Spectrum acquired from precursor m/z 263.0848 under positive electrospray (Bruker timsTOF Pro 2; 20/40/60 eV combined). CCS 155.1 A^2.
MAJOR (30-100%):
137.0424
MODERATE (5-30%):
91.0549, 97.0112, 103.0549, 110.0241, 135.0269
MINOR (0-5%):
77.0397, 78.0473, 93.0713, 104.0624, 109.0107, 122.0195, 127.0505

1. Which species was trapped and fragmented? [M+H]+
2. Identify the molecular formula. C13H14N2O2S
3. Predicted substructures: amide, thiophene
4. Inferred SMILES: Cc1ocnc1C(=O)NC1CCCc2sccc21
